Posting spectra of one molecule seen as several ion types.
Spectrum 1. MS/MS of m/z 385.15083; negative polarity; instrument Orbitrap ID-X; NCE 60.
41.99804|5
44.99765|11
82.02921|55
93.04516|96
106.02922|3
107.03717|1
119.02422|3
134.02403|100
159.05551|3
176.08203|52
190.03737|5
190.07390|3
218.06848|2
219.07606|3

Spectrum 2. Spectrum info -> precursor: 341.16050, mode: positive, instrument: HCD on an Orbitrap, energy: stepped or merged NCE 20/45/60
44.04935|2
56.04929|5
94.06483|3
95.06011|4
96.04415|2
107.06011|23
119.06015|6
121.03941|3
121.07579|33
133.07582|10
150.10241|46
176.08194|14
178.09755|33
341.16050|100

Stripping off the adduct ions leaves 340.1526 from 385.15083 as [M+HCOO]-, 340.1532 from 341.16050 as [M+H]+.
FORMULA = C18H20N4O3
FRAGMENTS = from the [M+HCOO]- precursor, 190.03737 C9H6N2O3-, 176.08203 C9H10N3O-, 134.02403 C7H4NO2-, 93.04516 C5H5N2-, 82.02921 C4H4NO-
SMILES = CCOc1ccc(NC(=O)N2CCN(c3cccnc3)C(=O)C2)cc1
